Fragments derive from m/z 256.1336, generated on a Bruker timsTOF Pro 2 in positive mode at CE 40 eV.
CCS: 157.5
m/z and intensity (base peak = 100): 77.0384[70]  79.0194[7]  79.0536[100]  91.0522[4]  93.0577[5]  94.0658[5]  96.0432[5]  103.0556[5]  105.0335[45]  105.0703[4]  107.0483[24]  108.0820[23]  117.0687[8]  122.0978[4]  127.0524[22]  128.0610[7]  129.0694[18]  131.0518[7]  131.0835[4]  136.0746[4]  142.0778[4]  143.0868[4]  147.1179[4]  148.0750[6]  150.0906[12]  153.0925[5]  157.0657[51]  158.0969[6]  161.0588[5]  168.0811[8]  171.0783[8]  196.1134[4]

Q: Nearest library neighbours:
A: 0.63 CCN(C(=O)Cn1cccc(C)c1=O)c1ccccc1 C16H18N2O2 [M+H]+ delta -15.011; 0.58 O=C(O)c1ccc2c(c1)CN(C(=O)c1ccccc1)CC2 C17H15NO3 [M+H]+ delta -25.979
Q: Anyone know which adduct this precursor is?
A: [M+H]+
Q: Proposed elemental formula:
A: C16H17NO2
Q: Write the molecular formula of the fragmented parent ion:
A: C16H18NO2+
Q: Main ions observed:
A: 157.0657 C11H9O+; 107.0483 C7H7O+; 105.0335 C7H5O+; 79.0536 C6H7+; 77.0384 C6H5+
Q: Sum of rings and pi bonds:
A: 9
Q: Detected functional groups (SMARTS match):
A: amide; benzene ring; furan
Q: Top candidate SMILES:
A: O=C(CCc1ccc(-c2ccccc2)o1)NC1CC1
Q: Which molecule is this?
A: N-cyclopropyl-3-(5-phenylfuran-2-yl)propanamide
